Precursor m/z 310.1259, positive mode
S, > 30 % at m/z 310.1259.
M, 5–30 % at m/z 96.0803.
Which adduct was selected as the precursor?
[M+H]+
Formulas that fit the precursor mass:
C19H19NOS (-0.4 ppm), C8H19ClF3N5O2 (+2.2 ppm), C10H19F4NO5 (-4.2 ppm); 17 CHNOPSFCl formulas within 5 ppm
Neutral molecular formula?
C19H19NOS
Top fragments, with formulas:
96.0803 C6H10N+
Structure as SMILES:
CN1CCC(=C2c3ccccc3CC(=O)c3sccc32)CC1
What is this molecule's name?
ketotifen
MS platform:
Orbitrap ID-X
CE:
20% (normalized)
